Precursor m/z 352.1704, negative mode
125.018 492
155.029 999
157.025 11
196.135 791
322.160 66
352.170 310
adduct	[M-H]-
formula	C17H27N3O3S
fragments	322.160 C16H24N3O2S-, 196.135 C11H18NO2-, 155.029 C6H7N2OS-, 125.018 C5H5N2S-
smiles	CC1CC(C)(C)CC(CO)(NC(=O)Nc2nc3c(s2)COCC3)C1
name	1-[1-(hydroxymethyl)-3,3,5-trimethylcyclohexyl]-3-{4H,6H,7H-pyrano[4,3-d][1,3]thiazol-2-yl}urea
instrument	Bruker timsTOF Pro 2
collision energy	20 eV
ccs	190.1
